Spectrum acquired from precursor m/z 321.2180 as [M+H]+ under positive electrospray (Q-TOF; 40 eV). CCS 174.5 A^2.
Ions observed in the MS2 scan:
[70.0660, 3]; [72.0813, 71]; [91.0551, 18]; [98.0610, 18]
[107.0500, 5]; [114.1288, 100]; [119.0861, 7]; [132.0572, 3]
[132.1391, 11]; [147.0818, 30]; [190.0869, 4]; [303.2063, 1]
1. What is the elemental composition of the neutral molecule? C18H28N2O3
2. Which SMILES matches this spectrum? CC(C)N(CC(C)(C)O)C(=O)NCC1CCOc2ccccc21
